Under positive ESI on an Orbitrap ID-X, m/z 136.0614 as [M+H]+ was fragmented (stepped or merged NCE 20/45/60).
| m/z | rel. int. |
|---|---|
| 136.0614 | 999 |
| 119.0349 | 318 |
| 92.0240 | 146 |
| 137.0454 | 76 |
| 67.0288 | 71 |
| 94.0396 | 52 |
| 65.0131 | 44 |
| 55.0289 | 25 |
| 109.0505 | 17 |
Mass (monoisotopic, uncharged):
135.0545
Write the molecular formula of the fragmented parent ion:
C5H6N5+
Identify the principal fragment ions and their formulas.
119.0349 C5H3N4+
Fragment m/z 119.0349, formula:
C5H3N4+
Which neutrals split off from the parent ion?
H3N (ammonia) to 119.0349
Formula:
C5H5N5
How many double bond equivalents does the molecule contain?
6
What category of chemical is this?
Imidazopyrimidines / Purines and purine derivatives
Biosynthetic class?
Alkaloids / Pseudoalkaloids
Annotated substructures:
imidazole, pyrimidine
Structure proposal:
Nc1ncnc2nc[nH]c12
Compound:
adenine
Found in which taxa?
Homo sapiens, Escherichia coli, Caenorhabditis elegans and 4 more
